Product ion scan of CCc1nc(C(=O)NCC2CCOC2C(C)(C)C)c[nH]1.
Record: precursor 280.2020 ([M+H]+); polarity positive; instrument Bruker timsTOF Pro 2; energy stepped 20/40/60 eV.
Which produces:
95.0611 9
123.0559 100
140.0826 5
140.1440 2
152.0831 46
280.2026 18
CCS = 172.9
